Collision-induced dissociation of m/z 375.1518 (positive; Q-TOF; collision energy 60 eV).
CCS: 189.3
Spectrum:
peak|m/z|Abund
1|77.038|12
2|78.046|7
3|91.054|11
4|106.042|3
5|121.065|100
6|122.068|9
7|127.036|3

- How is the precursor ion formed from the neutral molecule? [M+H]+
- Molecular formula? C20H20F2N2O3
- Identify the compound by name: 2-(2,3-difluorophenyl)-N-{1-[(4-methoxyphenyl)methyl]-2-oxopyrrolidin-3-yl}acetamide
- In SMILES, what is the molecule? COc1ccc(CN2CCC(NC(=O)Cc3cccc(F)c3F)C2=O)cc1
